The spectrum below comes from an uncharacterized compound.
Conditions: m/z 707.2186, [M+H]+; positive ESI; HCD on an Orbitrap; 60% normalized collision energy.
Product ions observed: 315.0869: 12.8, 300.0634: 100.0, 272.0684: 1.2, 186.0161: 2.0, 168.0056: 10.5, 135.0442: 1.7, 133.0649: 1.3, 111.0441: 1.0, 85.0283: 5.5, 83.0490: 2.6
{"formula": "C33H38O17", "name": "Isolinariinn C", "smiles": "COc1ccc(-c2cc(=O)c3c(O)c(OC)c(OC4OC(COC5OC(C)C(O)C(OC(C)=O)C5OC(C)=O)C(O)C(O)C4O)cc3o2)cc1"}
